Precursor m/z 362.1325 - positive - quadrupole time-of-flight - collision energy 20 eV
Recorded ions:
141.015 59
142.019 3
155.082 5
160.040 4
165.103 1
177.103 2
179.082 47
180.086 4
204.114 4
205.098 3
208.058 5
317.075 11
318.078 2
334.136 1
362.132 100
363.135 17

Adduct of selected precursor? [M+H]+
Calculate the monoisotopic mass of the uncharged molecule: 361.1238
Q: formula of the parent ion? C18H18F2N3O3+
For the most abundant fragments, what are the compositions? 317.075 C16H11F2N2O3+, 208.058 C11H8F2NO+, 141.015 C7H3F2O+
Suggest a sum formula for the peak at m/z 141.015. C7H3F2O+
Losses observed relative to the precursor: C2H7N (dimethylamine or ethylamine) to 317.075
Predicted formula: C18H17F2N3O3
What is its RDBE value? 11
What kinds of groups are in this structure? amide; benzene ring; pyrrolidine; aryl fluoride
Canonical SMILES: CN(C)C(=O)c1ncoc1C1C2CC1N(C(=O)c1cc(F)ccc1F)C2
